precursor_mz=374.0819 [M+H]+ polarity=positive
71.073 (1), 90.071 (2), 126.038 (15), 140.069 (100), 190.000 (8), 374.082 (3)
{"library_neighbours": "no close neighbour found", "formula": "C12H18F3N3O3S2", "fragments": "190.000 C6H8NO2S2+; 140.069 C5H9F3N+", "smiles": "CNS(=O)(=O)c1ccc(CNC(=O)C(C)N(C)CC(F)(F)F)s1", "instrument": "Bruker timsTOF Pro 2", "collision_energy": "20/40/60 eV combined", "ccs": "181.1"}
